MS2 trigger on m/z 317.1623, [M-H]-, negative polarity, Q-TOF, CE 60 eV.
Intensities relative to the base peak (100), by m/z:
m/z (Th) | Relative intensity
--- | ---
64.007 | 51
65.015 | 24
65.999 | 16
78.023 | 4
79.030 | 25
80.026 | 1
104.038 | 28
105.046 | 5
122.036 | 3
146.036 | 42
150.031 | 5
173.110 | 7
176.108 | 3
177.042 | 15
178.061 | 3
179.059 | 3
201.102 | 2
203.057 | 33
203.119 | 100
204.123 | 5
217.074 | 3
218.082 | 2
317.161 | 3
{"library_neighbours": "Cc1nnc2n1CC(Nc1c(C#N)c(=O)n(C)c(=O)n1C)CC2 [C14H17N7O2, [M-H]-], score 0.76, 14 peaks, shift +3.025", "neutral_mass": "318.1692", "formula": "C16H22N4O3", "smiles": "Cn1c(NC2CCCC23CCOCC3)c(C#N)c(=O)n(C)c1=O"}
